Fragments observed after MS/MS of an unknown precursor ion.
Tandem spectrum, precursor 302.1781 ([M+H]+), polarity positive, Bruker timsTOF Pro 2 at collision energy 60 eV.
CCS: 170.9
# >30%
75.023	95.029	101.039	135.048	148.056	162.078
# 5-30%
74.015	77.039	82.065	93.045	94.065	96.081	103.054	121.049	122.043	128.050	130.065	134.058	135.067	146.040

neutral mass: 301.1703
fragments: 96.081 C6H10N+, 95.029 C6H4F+, 82.065 C5H8N+, 77.039 C6H5+, 75.023 C6H3+
diagnostic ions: 77.039 = phenyl
formula: C16H20FN5
rdbe: 9
smiles: CN1CC2CN(Cc3cn(-c4ccc(F)cc4)nn3)CC2C1
